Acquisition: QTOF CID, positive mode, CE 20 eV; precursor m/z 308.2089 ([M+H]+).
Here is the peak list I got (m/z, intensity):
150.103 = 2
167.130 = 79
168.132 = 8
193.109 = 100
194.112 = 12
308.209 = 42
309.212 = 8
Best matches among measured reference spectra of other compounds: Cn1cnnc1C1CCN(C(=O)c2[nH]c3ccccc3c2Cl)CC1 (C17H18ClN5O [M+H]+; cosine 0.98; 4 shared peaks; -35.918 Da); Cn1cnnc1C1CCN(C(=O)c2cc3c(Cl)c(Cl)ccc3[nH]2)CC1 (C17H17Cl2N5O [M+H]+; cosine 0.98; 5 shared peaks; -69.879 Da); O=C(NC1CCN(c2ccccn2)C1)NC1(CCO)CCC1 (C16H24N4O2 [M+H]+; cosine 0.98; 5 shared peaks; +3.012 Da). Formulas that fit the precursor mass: C12H26FN5O3 (-1.1 ppm), C15H25N5O2 (+2.6 ppm), C13H30N3O3P (-2.8 ppm); 9 CHNOPSFCl formulas within 10 ppm. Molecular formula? C15H25N5O2. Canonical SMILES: Cc1cc(CNC(=O)NC2(CO)CCCC2)nc(N(C)C)n1.
